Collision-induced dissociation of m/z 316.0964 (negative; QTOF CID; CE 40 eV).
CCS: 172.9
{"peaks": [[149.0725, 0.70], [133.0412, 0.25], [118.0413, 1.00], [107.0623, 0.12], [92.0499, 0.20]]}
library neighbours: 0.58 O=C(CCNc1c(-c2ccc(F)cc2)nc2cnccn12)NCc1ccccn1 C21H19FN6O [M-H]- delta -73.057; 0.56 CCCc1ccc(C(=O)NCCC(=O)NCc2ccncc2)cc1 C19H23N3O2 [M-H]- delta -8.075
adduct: [M+Cl]-
candidate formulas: C15H23NS2 (-0.7 ppm), C15H15N5O (-2.4 ppm), C7H17ClFN9 (-3.4 ppm), C15H20FNOS (+7.2 ppm), C13H20N3O2P (-8.2 ppm); 16 CHNOPSFCl formulas within 10 ppm
formula: C15H15N5O
precursor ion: C15H15ClN5O-
fragments: 149.0725 C8H9N2O-, 133.0412 C7H5N2O-, 118.0413 C6H4N3-, 107.0623 C6H7N2-, 92.0499 C6H6N-
smiles: N#Cc1ccc(NCCC(=O)NCc2ccccn2)nc1
name: 3-[(5-cyanopyridin-2-yl)amino]-N-[(pyridin-2-yl)methyl]propanamide
